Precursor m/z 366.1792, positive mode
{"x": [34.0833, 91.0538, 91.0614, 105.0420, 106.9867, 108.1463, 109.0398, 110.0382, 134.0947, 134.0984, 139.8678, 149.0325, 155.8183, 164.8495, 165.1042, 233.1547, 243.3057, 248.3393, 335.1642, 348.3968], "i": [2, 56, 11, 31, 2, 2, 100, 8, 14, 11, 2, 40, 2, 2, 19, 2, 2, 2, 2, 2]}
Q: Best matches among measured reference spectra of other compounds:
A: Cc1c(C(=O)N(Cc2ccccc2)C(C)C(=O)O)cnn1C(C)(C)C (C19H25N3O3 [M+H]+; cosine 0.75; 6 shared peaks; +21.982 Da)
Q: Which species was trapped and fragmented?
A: [M+Na]+
Q: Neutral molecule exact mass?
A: 343.1896
Q: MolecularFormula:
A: C19H25N3O3
Q: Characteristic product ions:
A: 91.0538 = benzyl/tropylium
Q: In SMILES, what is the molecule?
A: Cc1nn(C(C)(C)C)cc1C(=O)N(Cc1ccccc1)C(C)C(=O)O
Q: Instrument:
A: Bruker timsTOF Pro 2
Q: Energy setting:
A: 40 eV
Q: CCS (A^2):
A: 197.5
